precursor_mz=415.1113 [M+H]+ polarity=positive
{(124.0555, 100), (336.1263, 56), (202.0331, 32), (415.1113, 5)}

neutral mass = 414.1050
candidate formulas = C21H19FN2O4S (-2.3 ppm), C13H27Cl2F2N2O4P (-3.2 ppm), C17H22ClF3O6 (-4.1 ppm); 116 CHNOPSFCl formulas within 5 ppm
formula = C21H19FN2O4S
fragments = 336.1263 C20H17FN2O2+; 202.0331 C8H9FNO2S+; 124.0555 C7H7FN+
smiles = CS(=O)(=O)N(CC(=O)Nc1ccc(Oc2ccccc2)cc1)c1ccccc1F
instrument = Orbitrap ID-X
collision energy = NCE 20%
